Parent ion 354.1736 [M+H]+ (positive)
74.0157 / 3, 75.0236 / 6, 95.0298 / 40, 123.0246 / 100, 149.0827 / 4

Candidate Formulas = C13H28ClN5O2S (+3.1 ppm), C19H20FN5O (+3.2 ppm), C16H26F3NO2S (+7.6 ppm); 43 CHNOPSFCl formulas within 10 ppm
Formula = C19H20FN5O
Precursor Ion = C19H21FN5O+
Smiles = c1cccc(C(=O)N2CCC(Nc3nnc(C)c(C)c3C#N)CC2)c1F
Name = 3-{[1-(2-fluorobenzoyl)piperidin-4-yl]amino}-5,6-dimethylpyridazine-4-carbonitrile
Instrument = Bruker timsTOF Pro 2
Collision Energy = 60 eV
Ccs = 182.5
